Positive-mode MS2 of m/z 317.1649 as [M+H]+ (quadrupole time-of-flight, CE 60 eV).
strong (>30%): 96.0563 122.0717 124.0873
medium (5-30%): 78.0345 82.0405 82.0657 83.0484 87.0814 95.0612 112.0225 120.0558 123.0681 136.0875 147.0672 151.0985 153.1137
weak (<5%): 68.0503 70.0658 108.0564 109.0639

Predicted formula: C13H24N4O3S
Seeing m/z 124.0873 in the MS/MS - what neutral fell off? C7H15NO3S
What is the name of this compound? 1-(2-methoxy-3-methylbutanesulfonyl)-3-(4H-1,2,4-triazol-3-yl)piperidine
Structural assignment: COC(CS(=O)(=O)N1CCCC(c2nnc[nH]2)C1)C(C)C
